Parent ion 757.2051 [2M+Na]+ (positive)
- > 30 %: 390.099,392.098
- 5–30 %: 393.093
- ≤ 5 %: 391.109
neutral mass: 367.1088
formula: C20H18ClN3O2
instrument: Bruker timsTOF Pro 2
collision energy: 40 eV
ccs: 271.7
